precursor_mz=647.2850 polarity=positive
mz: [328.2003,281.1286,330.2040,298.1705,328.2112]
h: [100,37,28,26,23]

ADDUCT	[2M+H]+
FORMULA	C17H17N5O2
SMILES	n1(-c2cccc(NC(=O)Cc3ccccc3OC)c2)nnnc1C
INSTRUMENT	Bruker timsTOF Pro 2
COLLISION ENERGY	20/40 eV combined
CCS	252.3
